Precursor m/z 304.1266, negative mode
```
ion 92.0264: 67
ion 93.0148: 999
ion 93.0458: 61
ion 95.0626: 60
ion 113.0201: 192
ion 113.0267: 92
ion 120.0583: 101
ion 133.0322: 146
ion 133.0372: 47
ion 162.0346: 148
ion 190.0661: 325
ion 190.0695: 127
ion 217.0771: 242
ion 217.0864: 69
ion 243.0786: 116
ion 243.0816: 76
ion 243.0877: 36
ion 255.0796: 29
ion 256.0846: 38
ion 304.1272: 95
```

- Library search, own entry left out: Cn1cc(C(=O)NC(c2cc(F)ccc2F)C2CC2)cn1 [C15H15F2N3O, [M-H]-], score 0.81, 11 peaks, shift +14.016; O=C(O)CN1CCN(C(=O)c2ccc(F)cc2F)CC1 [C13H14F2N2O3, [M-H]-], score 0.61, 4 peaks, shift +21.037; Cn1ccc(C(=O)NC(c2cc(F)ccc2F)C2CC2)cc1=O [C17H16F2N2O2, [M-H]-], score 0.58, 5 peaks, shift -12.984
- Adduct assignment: [M-H]-
- Empirical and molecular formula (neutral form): C16H17F2N3O
- Tentative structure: CCn1cc(C(=O)NC(c2cc(F)ccc2F)C2CC2)cn1
- MS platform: Bruker timsTOF Pro 2
- CE: stepped 20/40/60 eV
- CCS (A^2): 175.4
